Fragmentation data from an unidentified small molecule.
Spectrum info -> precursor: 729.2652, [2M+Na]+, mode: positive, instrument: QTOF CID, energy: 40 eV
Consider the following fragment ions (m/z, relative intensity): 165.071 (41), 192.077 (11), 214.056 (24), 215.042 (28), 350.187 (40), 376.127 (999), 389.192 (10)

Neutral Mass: 353.1376
Precursor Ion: C38H38N6NaO8+
Fragments: 376.127 C19H19N3NaO4+
Formula: C19H19N3O4
Rdbe: 12
Groups: carboxylic acid; amide; benzene ring; imidazole
Smiles: O=c1[nH]c2ccccc2n1CC(=O)NC(CC(=O)O)c1ccc(C)cc1
